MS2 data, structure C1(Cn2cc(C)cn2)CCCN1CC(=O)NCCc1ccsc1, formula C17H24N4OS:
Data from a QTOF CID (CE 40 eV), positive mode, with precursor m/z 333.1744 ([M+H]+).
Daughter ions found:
major, > 30 %: 96.0816. moderate, 5–30 %: 111.0273, 112.0766, 140.0535, 178.1347, 251.1221. minor, ≤ 5 %: 84.0820, 124.0763, 221.1117.
